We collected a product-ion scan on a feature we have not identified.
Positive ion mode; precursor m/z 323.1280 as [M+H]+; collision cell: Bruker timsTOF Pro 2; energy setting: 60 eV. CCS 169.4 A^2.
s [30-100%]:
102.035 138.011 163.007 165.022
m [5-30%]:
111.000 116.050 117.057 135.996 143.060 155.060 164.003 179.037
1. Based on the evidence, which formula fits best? C15H19ClN4O2
2. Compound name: 2-({[4-(2-chloro-6-cyanophenyl)morpholin-2-yl]methyl}(methyl)amino)acetamide
3. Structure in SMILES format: CN(CC(N)=O)CC1CN(c2c(Cl)cccc2C#N)CCO1
